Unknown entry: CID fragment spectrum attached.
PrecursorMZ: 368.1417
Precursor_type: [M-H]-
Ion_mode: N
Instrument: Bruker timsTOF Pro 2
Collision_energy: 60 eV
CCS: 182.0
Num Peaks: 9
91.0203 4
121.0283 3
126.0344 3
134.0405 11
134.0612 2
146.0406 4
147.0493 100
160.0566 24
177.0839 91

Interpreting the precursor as [M-H]- gives M = 368.1417 + 1.0073, i.e. 369.1490 Da.
76 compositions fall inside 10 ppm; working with C20H20FN3O3 (+0.3 ppm; RDBE 12).
Here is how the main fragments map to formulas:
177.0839 C10H10FN2-, loss of C10H9NO3
160.0566 C10H7FN-, loss of C10H12N2O3
147.0493 C9H6FN-, loss of C11H13N2O3
146.0406 C9H5FN-, loss of C11H14N2O3
134.0405 C8H5FN-, loss of C12H14N2O3
126.0344 C9H4N-, loss of C11H15FN2O3
Rough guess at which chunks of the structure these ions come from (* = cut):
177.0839 *NCCc1c[nH]c2ccc(F)cc12
160.0566 *CCc1c[nH]c2ccc(F)cc12
147.0493 *Cc1c[nH]c2ccc(F)cc12
146.0406 *Cc1c[nH]c2ccc(F)cc12
What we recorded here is 1-[1-(1,3-dioxaindan-5-yl)ethyl]-3-[2-(5-fluoro-1H-indol-3-yl)ethyl]urea, with formula C20H20FN3O3 and SMILES CC(NC(=O)NCCc1c[nH]c2ccc(F)cc12)c1ccc2c(c1)OCO2.
